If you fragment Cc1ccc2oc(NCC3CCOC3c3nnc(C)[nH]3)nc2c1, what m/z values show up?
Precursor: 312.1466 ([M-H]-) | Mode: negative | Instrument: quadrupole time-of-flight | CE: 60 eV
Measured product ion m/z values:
147.0561:100[C8H7N2O-] 145.0396:7[C8H5N2O-] 122.0731:30[C6H8N3-]
